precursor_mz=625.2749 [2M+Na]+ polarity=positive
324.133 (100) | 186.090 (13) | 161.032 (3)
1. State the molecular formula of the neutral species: C16H19N3O3
2. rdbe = 9
3. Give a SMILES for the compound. C1CC1N(Cc1cccc(O)c1)C(=O)Nc1nc(C)c(C)o1
4. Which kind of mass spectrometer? Bruker timsTOF Pro 2
5. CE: 40 eV
6. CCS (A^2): 244.5
